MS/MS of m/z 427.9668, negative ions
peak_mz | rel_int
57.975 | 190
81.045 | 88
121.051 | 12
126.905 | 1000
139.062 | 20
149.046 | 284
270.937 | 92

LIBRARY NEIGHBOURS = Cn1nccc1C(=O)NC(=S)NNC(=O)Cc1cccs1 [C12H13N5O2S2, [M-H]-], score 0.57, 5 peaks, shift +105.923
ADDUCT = [M-H]-
FORMULA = C13H12IN5O2S
SMILES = Cc1cc(C(=O)NNC(=S)NC(=O)c2ccccc2I)n[nH]1
INSTRUMENT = Orbitrap ID-X
COLLISION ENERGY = NCE 60
